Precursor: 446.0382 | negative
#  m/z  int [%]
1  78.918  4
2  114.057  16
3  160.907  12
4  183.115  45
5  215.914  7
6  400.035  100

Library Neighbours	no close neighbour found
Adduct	[M+HCOO]-
Formula	C15H20BrN3O3S
Rdbe	7
Smiles	O=C(NCc1cc(Br)cs1)N1CCN(C(=O)C2CCCO2)CC1
Instrument	Bruker timsTOF Pro 2
Collision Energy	stepped 20/40/60 eV
Ccs	200.5
